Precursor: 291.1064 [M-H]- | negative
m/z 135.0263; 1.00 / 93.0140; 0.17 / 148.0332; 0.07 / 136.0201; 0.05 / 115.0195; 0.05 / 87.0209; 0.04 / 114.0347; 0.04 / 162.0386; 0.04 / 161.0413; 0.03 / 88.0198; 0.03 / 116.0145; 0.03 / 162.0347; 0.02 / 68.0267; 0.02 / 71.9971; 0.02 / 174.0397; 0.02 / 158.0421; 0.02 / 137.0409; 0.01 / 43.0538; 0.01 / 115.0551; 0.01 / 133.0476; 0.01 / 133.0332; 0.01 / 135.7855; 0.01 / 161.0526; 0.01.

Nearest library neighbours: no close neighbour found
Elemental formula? C14H14F2N4O
Which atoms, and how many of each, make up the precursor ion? C14H13F2N4O-
Top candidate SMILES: C1(NC(=O)Cn2ccnn2)(c2ccc(F)cc2F)CCC1
Instrument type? Bruker timsTOF Pro 2
CE: 60 eV
CCS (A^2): 163.7
